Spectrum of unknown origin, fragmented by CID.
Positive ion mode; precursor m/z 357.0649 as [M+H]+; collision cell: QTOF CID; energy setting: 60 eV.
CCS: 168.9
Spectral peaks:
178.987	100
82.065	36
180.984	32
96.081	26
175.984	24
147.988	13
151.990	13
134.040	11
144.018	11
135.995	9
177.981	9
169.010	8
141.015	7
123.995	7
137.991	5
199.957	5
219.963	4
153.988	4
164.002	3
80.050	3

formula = C13H16ClF3N2O2S
smiles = CC1CC(N)CCN1S(=O)(=O)c1c(Cl)cccc1C(F)(F)F
name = 1-[2-chloro-6-(trifluoromethyl)benzenesulfonyl]-2-methylpiperidin-4-amine
